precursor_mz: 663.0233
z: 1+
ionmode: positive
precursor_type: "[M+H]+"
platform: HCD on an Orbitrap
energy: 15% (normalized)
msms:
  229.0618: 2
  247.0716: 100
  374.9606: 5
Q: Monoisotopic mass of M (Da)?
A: 662.0157
Q: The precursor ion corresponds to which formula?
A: C27H23N2O10S4+
Q: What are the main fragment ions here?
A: 247.0716 C12H11N2O4+
Q: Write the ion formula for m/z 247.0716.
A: C12H11N2O4+
Q: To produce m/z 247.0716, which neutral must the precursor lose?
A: C15H12O6S4
Q: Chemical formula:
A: C27H22N2O10S4
Q: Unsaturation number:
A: 18
Q: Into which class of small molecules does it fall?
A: Benzenoids > Benzene and substituted derivatives > Diphenylethers
Q: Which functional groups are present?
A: ester, lactam, aldehyde, phenol, alcohol, methoxy, benzene ring
Q: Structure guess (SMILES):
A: COc1ccc(C(=O)OC2C=COC=C3C2N2C(=O)C4SSSSC2(C(=O)N4C)C3O)cc1Oc1cc(C=O)ccc1O
Q: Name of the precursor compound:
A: Secoemestrin C
Q: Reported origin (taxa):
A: Aspergillus foveolatus
